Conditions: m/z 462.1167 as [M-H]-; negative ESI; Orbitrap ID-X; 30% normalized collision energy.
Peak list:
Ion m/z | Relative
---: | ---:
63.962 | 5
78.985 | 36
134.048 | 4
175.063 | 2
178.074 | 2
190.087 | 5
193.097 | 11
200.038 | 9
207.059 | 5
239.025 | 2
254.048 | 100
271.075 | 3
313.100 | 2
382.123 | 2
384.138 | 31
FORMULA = C21H25N3O5S2
RDBE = 11
GROUPS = amide; methoxy; aniline nitrogen; sulfonamide; thioether; benzene ring
NAME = N-(4-methoxyphenyl)-N-(1-methyl-2-oxo-2-{2-[4-(3-thietanyloxy)benzylidene]hydrazino}ethyl)methanesulfonamide
SMILES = COc1ccc(N(C(C)C(=O)NN=Cc2ccc(OC3CSC3)cc2)S(C)(=O)=O)cc1
